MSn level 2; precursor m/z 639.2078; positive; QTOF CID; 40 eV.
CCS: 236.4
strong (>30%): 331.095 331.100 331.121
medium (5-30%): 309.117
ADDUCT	[2M+Na]+
FORMULA	C14H14F2N4O2
PRECURSOR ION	C28H28F4N8NaO4+
RDBE	9
